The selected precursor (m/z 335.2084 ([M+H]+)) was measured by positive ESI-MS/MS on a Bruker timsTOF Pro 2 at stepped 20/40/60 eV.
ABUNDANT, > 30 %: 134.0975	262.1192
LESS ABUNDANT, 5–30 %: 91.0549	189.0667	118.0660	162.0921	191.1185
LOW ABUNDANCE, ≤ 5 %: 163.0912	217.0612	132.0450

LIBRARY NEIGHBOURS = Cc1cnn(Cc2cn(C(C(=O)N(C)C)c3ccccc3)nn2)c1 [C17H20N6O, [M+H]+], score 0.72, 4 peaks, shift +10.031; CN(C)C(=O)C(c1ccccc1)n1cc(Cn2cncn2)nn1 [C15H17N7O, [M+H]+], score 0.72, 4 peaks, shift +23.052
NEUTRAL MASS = 334.2005
FORMULA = C17H26N4O3
SMILES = N(C(=O)CNC(C(=O)N(C)C)c1ccccc1)C(=O)NCC(C)C
NAME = N,N-dimethyl-2-[(2-{[(2-methylpropyl)carbamoyl]amino}-2-oxoethyl)amino]-2-phenylacetamide
